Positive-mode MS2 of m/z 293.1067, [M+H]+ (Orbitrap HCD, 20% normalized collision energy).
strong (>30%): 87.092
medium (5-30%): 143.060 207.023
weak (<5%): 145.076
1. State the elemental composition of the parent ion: C13H17N4O2S+
2. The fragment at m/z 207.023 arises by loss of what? C4H10N2
3. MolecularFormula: C13H16N4O2S
4. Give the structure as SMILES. O=S(=O)(Nc1cccc2cccnc12)N1CCNCC1
